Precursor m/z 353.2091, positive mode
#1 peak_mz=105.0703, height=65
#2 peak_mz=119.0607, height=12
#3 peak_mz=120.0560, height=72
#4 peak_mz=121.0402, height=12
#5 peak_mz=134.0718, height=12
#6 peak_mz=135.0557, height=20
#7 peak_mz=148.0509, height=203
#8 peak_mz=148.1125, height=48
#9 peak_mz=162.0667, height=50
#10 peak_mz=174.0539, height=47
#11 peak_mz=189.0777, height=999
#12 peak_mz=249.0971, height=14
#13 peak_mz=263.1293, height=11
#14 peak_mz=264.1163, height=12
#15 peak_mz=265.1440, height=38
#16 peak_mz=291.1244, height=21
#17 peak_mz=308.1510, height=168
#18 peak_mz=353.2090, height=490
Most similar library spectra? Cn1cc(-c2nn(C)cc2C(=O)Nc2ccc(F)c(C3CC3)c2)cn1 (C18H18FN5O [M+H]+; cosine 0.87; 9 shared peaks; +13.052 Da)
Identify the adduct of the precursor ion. [M+H]+
Which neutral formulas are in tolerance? C17H33ClO5 (+0.5 ppm), C11H26ClFN10 (+1.1 ppm), C19H24N6O (+1.9 ppm); 36 CHNOPSFCl formulas within 10 ppm
Which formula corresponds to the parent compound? C19H24N6O
What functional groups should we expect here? amide, tertiary amine, benzene ring, pyrazole
Tentative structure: CN(C)Cc1ccccc1CNC(=O)c1cn(C)nc1-c1cnn(C)c1
Library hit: N-({2-[(dimethylamino)methyl]phenyl}methyl)-1,1'-dimethyl-1H,1'H-[3,4'-bipyrazole]-4-carboxamide
Instrument: Bruker timsTOF Pro 2
Collision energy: 20/40/60 eV combined
Collision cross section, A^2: 187.6
